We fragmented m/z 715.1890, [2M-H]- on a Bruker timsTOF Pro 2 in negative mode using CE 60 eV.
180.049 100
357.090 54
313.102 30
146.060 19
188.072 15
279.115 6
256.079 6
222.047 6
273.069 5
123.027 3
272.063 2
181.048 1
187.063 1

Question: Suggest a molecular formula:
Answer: C18H18N2O4S
Question: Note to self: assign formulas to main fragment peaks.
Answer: 313.102 C17H17N2O2S-, 222.047 C10H10N2O2S-, 188.072 C11H10NO2-, 180.049 C9H10NOS-, 146.060 C9H8NO-
Question: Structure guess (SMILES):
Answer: CN1C(=O)CC(C(=O)NCc2cccc(C(=O)O)c2)C1c1cccs1
